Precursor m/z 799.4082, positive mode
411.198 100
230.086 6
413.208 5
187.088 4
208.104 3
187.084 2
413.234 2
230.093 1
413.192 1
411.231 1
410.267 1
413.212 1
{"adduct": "[2M+Na]+", "neutral_mass": "388.2086", "formula": "C18H27F3N4O2", "fragments": "411.198 C18H27F3N4NaO2+", "smiles": "C1CCCCC1C(NC(=O)NCc1c(CC)c(CC)n[nH]c1=O)C(F)(F)F", "instrument": "Bruker timsTOF Pro 2", "collision_energy": "60 eV", "ccs": "287.1"}
